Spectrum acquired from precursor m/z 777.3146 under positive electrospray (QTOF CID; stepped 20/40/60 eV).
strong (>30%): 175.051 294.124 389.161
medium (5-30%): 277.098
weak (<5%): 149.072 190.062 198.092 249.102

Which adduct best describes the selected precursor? [2M+H]+
Q: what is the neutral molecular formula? C22H20N4O3
Which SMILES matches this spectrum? Cn1cc(C(=O)NCc2ccc(Cn3ccccc3=O)cc2)c(-c2ccoc2)n1
